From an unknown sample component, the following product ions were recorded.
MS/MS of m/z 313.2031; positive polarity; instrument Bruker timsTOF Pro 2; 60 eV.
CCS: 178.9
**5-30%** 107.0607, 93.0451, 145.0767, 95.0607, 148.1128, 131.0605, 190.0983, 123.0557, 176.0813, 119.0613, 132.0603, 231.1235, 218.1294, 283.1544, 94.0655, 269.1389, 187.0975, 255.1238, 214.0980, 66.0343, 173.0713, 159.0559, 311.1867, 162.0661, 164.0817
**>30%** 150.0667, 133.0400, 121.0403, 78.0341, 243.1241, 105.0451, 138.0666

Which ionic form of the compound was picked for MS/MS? [M+H]+. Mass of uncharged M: 312.1950. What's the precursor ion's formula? C18H25N4O+. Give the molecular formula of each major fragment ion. 150.0667 C7H8N3O+; 133.0400 C7H5N2O+; 121.0403 C6H5N2O+. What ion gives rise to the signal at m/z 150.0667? C7H8N3O+. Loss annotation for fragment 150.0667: C11H17N. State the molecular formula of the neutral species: C18H24N4O. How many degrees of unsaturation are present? 9. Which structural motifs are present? amide, nitrile, pyridine, piperidine. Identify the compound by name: rac-N-[(1R,3S)-3-cyanocyclopentyl]-2-(3-methylpiperidin-1-yl)pyridine-4-carboxamide. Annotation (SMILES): CC1CCCN(c2cc(C(=O)NC3CCC(C#N)C3)ccn2)C1.
